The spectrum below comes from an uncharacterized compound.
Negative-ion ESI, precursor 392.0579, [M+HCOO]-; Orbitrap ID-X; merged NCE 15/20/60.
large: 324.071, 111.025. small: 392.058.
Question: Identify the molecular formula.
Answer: C15H14ClN5OS
Question: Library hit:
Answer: 1-{6-CHLORO-[1,2,4]TRIAZOLO[4,3-A]PYRIDIN-3-YL}-4-(THIOPHENE-3-CARBONYL)PIPERAZINE
Question: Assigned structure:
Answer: C(=O)(c1ccsc1)N1CCN(c2nnc3ccc(Cl)cn23)CC1
